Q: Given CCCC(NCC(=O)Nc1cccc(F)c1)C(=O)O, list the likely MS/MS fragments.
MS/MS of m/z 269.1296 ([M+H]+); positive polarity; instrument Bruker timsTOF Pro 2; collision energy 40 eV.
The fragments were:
strong (>30%): 84.082 [C5H10N+]
medium (5-30%): 72.081 [C4H10N+] 88.040 [C3H6NO2+] 102.092 [C5H12NO+] 124.056 [C7H7FN+] 130.087 [C6H12NO2+] 166.104
weak (<5%): 112.056 [C6H7FN+]
